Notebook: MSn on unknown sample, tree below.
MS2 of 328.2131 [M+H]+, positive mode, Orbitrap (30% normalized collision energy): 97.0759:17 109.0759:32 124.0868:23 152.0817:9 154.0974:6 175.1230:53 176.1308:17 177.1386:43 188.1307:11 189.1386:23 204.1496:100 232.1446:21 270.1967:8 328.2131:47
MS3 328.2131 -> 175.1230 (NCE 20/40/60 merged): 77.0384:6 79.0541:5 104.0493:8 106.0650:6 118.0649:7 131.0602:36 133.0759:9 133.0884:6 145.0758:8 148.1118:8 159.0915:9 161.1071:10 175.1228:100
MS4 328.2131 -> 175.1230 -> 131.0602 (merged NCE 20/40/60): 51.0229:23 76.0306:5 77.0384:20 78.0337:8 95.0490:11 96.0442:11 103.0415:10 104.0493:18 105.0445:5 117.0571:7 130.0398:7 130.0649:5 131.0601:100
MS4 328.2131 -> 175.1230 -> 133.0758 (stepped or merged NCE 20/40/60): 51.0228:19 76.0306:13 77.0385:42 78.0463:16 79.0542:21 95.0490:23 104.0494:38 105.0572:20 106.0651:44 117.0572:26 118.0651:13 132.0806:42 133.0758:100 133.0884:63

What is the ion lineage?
C18H26N5O+ -(C7H11N3O)-> C11H15N2+ -(C3H8)-> C8H7N2+
C18H26N5O+ -(C7H11N3O)-> C11H15N2+ -(C3H6)-> C8H9N2+
Q: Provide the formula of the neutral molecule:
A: C18H25N5O
Q: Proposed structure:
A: c1cc(C=NNC(=O)Cn2nc(C)cc2C)ccc1N(CC)CC
Q: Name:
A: N'-[4-(diethylamino)benzylidene]-2-(3,5-dimethyl-1H-pyrazol-1-yl)acetohydrazide
